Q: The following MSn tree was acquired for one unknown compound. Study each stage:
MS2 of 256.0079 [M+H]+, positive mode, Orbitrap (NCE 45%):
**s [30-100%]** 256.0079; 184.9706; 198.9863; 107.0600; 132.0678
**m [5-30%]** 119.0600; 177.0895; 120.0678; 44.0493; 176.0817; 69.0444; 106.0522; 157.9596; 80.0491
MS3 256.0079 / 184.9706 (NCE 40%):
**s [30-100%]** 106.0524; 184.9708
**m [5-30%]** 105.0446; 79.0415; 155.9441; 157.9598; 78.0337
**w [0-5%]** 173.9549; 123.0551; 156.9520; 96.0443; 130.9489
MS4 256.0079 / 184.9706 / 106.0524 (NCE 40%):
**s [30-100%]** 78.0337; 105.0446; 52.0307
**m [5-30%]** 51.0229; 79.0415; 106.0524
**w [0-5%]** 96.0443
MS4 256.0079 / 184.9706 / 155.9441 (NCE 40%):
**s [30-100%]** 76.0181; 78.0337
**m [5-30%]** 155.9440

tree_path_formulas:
C9H11BrN3O+, minus C3H5NO gives C6H6BrN2+, minus Br gives C6H6N2+
C9H11BrN3O+, minus C3H5NO gives C6H6BrN2+, minus CH3N gives C5H3BrN+
- MolecularFormula: C9H10BrN3O
- Molecular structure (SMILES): O=C1CN(c2cncc(Br)c2)CCN1
